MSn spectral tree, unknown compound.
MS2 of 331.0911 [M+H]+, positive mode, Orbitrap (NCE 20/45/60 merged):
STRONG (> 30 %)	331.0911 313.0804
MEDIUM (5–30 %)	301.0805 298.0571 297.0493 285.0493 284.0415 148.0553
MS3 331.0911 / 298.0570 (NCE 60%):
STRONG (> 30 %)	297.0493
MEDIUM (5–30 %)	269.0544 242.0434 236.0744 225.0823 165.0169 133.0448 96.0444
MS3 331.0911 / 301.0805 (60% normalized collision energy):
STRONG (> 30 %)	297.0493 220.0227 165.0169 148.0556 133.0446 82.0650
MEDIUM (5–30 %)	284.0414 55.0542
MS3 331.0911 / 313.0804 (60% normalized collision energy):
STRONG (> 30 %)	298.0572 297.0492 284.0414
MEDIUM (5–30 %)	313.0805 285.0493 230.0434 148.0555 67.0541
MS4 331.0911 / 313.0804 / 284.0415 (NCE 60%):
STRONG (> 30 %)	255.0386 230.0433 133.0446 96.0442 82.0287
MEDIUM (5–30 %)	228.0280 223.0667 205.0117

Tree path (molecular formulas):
C17H16FN2O2S+, minus CH5O gives C16H11FN2OS+
C17H16FN2O2S+, minus CH2O gives C16H14FN2OS+
C17H16FN2O2S+, minus H2O gives C17H14FN2OS+, minus C2H5 gives C15H9FN2OS+
Composition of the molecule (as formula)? C17H15FN2O2S. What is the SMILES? c12cc(-c3ccc(F)cc3)sc1c(=O)[nH]c(C1CCOCC1)n2.
